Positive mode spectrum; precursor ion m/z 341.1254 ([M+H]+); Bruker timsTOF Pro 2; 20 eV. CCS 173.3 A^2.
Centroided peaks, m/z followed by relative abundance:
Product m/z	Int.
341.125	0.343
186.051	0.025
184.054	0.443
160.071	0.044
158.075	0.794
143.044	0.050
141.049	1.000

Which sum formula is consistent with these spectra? C15H18F2N4OS. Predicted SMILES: CN(C)c1nc(CNC(=O)NCCc2c(F)cccc2F)cs1.
